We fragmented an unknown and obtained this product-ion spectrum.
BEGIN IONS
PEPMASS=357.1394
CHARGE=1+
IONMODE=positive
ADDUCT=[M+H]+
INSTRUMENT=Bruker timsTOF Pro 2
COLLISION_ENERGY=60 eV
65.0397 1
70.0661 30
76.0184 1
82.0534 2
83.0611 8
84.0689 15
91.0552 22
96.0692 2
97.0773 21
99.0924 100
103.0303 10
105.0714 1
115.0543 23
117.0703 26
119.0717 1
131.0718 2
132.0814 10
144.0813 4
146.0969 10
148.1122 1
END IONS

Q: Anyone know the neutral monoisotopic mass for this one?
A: 356.1307
Q: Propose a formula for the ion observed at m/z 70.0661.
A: C4H8N+
Q: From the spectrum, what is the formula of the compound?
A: C18H20N4O2S
Q: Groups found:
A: tertiary amine; nitrile; sulfonamide; benzene ring; pyridine; piperazine
Q: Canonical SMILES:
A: CN1CCN(S(=O)(=O)c2cncc(C#N)c2)CC1Cc1ccccc1
Q: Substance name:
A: 5-[(3-benzyl-4-methylpiperazin-1-yl)sulfonyl]pyridine-3-carbonitrile
